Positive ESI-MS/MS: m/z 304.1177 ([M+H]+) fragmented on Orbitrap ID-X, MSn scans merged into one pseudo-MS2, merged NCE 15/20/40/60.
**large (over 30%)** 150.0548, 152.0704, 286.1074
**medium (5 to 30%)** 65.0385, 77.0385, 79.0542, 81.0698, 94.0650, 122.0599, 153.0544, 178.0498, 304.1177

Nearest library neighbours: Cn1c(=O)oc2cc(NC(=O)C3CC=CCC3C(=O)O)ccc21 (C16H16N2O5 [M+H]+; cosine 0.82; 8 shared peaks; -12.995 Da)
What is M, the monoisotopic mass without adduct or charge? 303.1107
Possible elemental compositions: C16H17NO5 (-0.8 ppm), C9H23ClN3O4P (-3.5 ppm), C9H14FN7O4 (+4.3 ppm); 20 CHNOPSFCl formulas within 5 ppm
Give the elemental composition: C16H17NO5
Peak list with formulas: 286.1074 C16H16NO4+; 178.0498 C9H8NO3+; 152.0704 C8H10NO2+; 150.0548 C8H8NO2+; 122.0599 C7H8NO+; 94.0650 C6H8N+; 81.0698 C6H9+; 79.0542 C6H7+
Informative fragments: 77.0385 = phenyl
double_bond_equivalents: 9
Structural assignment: Cc1cc2c(cc1NC(=O)C1CC=CCC1C(=O)O)OCO2
Compound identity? 6-[(6-methyl-1,3-benzodioxol-5-yl)carbamoyl]cyclohex-3-ene-1-carboxylic acid
